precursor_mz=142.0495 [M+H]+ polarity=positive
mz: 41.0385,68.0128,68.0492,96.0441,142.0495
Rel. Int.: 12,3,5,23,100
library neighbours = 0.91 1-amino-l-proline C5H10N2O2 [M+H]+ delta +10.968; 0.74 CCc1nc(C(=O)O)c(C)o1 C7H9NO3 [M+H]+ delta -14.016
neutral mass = 141.0426
formula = C6H7NO3
fragments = 96.0441 C5H6NO+; 68.0492 C4H6N+; 68.0128 C3H2NO+
neutral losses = CH2O2 (formic acid (or H2O + CO)) to 96.0441
smiles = CCc1nc(C(=O)O)co1
name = 2-ethyl-1,3-oxazole-4-carboxylic acid
instrument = Orbitrap ID-X, MSn scans merged into one pseudo-MS2
collision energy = NCE 20/40/45/60 merged
